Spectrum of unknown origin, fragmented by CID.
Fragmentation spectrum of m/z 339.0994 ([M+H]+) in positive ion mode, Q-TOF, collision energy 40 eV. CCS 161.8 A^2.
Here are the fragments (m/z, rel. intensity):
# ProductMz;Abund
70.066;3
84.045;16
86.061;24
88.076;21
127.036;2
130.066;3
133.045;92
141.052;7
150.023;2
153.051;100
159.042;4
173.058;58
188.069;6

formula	C13H17F3N2O3S
rdbe	5
smiles	O=S(=O)(NCCc1ccc(C(F)(F)F)cc1)N1CCOCC1
name	N-{2-[4-(trifluoromethyl)phenyl]ethyl}morpholine-4-sulfonamide
